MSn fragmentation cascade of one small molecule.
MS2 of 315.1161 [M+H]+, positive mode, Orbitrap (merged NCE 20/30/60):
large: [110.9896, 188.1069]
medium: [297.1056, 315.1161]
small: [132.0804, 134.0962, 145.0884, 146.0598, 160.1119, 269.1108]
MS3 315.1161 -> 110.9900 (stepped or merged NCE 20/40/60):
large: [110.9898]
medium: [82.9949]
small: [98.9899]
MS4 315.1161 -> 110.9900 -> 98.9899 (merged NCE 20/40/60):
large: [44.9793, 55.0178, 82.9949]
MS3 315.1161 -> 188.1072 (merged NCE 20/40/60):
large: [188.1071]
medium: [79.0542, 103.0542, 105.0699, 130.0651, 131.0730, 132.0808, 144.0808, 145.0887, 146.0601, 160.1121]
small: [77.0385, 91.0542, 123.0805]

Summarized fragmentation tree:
C17H19N2O2S+ -(C12H16N2O)-> C5H3OS+ -(C)-> C4H3OS+
C17H19N2O2S+ -(C5H5NOS)-> C12H14NO+
Predicted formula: C17H18N2O2S. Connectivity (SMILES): Cc1cc(C)cc(N2CCC(NC(=O)c3cccs3)C2=O)c1.
